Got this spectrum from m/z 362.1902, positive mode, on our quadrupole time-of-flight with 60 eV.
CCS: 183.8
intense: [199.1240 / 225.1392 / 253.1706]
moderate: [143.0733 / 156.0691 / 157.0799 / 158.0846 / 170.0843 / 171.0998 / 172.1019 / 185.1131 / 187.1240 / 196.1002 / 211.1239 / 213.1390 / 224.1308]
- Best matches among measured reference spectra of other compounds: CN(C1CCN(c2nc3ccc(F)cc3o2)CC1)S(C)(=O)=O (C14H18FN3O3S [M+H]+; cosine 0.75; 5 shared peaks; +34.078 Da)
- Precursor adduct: [M+H]+
- Determine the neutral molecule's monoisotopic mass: 361.1824
- Deduce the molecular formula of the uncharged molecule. C19H27N3O2S
- Formula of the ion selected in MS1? C19H28N3O2S+
- SMILES: c12ccc(CCC)cc1c(N1CCCC(CNS(C)(=O)=O)C1)ccn2
- Chemical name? N-{[1-(6-propylquinolin-4-yl)piperidin-3-yl]methyl}methanesulfonamide
